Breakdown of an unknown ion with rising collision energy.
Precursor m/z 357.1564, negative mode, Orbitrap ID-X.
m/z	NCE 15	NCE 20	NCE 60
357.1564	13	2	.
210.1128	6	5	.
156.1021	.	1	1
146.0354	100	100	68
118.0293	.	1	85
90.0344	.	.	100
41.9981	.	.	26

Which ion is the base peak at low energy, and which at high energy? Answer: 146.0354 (C7H4N3O-) and 90.0344 (C6H4N-), respectively.
{"adduct": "[M-H]-", "fragments": "146.0354 C7H4N3O-; 118.0293 C7H4NO-; 90.0344 C6H4N-; 41.9981 CNO-", "formula": "C18H22N4O4", "smiles": "O=C(O)CCC1CCCN(C(=O)CCn2nnc3ccccc3c2=O)C1"}
